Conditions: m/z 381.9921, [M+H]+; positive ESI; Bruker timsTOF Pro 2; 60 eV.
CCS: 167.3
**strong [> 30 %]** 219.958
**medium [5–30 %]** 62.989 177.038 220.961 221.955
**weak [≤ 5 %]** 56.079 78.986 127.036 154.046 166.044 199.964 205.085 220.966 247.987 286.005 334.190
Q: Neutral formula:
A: C13H14BrF2NO3S
Q: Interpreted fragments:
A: 219.958 C7H5BrF2N+; 127.036 C7H5F2+; 62.989 CH3OS+
Q: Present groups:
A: amide, sulfone, benzene ring, aryl fluoride, aryl bromide
Q: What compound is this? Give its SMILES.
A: CC(C(=O)N1CCCc2c(Br)c(F)cc(F)c21)S(C)(=O)=O
